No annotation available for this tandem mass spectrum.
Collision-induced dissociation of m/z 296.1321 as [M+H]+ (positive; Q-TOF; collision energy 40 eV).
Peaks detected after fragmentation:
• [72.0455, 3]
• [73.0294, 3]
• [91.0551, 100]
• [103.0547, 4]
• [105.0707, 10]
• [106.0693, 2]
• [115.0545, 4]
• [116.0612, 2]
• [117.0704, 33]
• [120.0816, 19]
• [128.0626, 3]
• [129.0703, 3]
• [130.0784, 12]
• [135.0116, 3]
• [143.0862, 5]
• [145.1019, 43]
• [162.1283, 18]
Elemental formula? C15H21NO3S
Connectivity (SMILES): CS(=O)(=O)CCC(=O)NC(Cc1ccccc1)C1CC1
